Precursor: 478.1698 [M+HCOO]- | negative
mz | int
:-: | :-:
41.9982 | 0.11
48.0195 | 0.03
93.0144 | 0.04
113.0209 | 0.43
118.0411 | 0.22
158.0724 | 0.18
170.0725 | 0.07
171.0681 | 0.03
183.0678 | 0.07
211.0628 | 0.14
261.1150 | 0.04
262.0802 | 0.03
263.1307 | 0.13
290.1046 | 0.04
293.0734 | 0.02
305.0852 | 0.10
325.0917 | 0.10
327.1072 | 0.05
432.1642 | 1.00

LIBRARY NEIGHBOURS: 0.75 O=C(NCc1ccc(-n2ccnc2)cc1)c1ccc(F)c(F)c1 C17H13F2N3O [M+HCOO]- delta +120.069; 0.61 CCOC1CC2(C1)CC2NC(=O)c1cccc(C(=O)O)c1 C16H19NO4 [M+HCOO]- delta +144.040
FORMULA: C24H21F2N5O
SMILES: O=C(c1cc(F)ccc1F)N1CCC2(C1)Nc1cccnc1N=C2NCc1ccccc1
INSTRUMENT: Orbitrap ID-X
COLLISION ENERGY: NCE 20/60 merged
